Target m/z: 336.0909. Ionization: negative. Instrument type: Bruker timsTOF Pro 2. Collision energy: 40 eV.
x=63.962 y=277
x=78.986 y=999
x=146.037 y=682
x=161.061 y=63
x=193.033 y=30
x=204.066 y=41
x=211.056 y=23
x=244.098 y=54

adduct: [M-H]-
candidate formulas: C16H19NO5S (-0.6 ppm), C8H21ClFN5O4S (-1.5 ppm), C10H17F2N7S2 (+8.0 ppm); 75 CHNOPSFCl formulas within 10 ppm
formula: C16H19NO5S
fragments: 146.037 C9H6O2-; 78.986 CH3O2S-; 63.962 O2S-
smiles: COc1ccc2oc(C)c(C(=O)NC3(C)CCS(=O)(=O)C3)c2c1
